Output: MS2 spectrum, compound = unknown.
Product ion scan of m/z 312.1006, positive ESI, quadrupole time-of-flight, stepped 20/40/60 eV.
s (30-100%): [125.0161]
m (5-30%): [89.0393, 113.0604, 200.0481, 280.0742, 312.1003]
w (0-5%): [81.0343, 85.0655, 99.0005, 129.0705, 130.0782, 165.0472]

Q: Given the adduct [M+H]+, what is the neutral mass? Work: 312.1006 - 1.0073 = 311.0933 Da.
Formula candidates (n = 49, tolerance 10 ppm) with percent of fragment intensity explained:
C15H18ClNO4 +2.9 ppm, 100%
C14H18NO5P +3.4 ppm, 100%
C11H16F3N3O2S +5.8 ppm, 99%
Fragment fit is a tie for C15H18ClNO4 and C14H18NO5P. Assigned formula C15H18ClNO4 (+2.9 ppm, RDBE 7).
Consistent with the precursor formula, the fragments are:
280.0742 C14H15ClNO3+, loss of methanol (CH4O)
200.0481 C9H11ClNO2+, loss of C6H8O2
125.0161 C7H6Cl+, loss of C8H13NO4; chlorobenzyl
113.0604 C6H9O2+, loss of C9H10ClNO2
89.0393 C7H5+, loss of C8H14ClNO4
Substructure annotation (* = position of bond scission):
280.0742 *C1CC(C(=O)N(CC(=O)O)Cc2ccc(Cl)cc2)C1
200.0481 *N(CC(=O)O)Cc1ccc(Cl)cc1
125.0161 *Cc1ccc(Cl)cc1
113.0604 *C(=O)C1CC(OC)C1
Pretty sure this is COC1CC(C(=O)N(CC(=O)O)Cc2ccc(Cl)cc2)C1 - formula checks out as C15H18ClNO4.
